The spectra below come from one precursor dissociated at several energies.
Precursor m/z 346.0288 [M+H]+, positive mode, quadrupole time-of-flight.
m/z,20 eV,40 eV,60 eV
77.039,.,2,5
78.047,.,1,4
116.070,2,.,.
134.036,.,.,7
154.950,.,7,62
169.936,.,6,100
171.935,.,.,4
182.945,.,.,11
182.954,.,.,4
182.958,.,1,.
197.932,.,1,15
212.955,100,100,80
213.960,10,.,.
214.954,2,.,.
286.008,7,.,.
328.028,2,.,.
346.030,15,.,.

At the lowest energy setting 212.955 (C8H6BrO2+) is the base peak; at the highest, 169.936 (C6H3BrO+) is.
1. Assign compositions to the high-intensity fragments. 212.955 C8H6BrO2+, 197.932 C7H3BrO2+, 182.945 C7H4BrO+, 169.936 C6H3BrO+, 154.950 C6H4Br+
2. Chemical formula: C13H16BrNO5
3. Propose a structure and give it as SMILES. COC(=O)C(C)(O)CNC(=O)c1ccc(Br)cc1OC
